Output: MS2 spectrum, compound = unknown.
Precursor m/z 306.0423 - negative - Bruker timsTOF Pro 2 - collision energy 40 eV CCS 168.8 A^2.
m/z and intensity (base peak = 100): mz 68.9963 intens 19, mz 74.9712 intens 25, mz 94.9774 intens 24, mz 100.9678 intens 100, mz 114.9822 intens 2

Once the [M-H]- adduct is accounted for, M = 306.0423 + 1.0073 = 307.0496 Da.
formula_candidates=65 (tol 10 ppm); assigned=C12H12F3NO3S; error=+1.9 ppm; rdbe=6
Fragments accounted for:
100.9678 CF3S-, loss of C11H11NO3
94.9774 C2HF2S-, loss of C10H10FNO3
74.9712 C2FS-, loss of C10H11F2NO3
68.9963 CF3-, loss of C11H11NO3S
Putative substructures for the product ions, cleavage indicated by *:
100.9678 *SC(F)(F)F
68.9963 *C(F)(F)F
Structure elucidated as O=C(CSC(F)(F)F)NCc1ccc2c(c1)OCCO2; its formula is C12H12F3NO3S.
